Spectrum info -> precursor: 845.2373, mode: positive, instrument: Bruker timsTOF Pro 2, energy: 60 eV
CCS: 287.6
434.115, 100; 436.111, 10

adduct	[2M+Na]+
neutral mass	411.1253
formula	C21H21N3O4S
smiles	CCOc1ccc(NC(=O)CSc2nccn(-c3ccc(OC)cc3)c2=O)cc1
